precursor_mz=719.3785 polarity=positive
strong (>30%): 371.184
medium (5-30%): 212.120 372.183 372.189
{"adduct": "[2M+Na]+", "formula": "C21H24N4O", "smiles": "Oc1cccc(CNc2ccc(Cc3nnc4n3CCCCC4)cc2)c1", "name": "3-({[4-({5H,6H,7H,8H,9H-[1,2,4]triazolo[4,3-a]azepin-3-yl}methyl)phenyl]amino}methyl)phenol", "instrument": "Bruker timsTOF Pro 2", "collision_energy": "stepped 20/40/60 eV"}
